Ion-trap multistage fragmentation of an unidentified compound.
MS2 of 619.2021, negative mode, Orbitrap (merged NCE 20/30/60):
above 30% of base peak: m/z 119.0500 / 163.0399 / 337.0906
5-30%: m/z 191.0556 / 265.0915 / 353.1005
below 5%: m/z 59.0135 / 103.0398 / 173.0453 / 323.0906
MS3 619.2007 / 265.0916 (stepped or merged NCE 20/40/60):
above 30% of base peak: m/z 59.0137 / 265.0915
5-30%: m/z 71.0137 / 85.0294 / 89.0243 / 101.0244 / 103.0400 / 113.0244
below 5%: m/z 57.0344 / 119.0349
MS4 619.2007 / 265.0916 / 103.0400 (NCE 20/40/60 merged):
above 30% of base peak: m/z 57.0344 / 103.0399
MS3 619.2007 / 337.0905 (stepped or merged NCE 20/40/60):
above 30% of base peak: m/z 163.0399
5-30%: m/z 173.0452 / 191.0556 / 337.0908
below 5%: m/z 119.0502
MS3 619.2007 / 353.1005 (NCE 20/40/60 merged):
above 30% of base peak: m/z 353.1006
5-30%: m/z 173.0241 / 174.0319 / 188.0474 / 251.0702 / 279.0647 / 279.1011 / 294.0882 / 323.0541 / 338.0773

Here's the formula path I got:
C30H35O14-, minus C20H18O6 gives C10H17O8-, minus C6H10O5 gives C4H7O3-
C30H35O14-, minus C14H18O6 gives C16H17O8-
C30H35O14-, minus C10H18O8 gives C20H17O6-
Q: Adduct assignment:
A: [M-H]-
Q: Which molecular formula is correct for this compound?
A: C30H36O14
Q: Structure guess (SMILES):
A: COc1cc(C2Oc3c(OC)cc(C=CC(=O)OCC4OC(OC(C)(C)C(=O)O)C(O)C(O)C4O)cc3C2CO)ccc1O
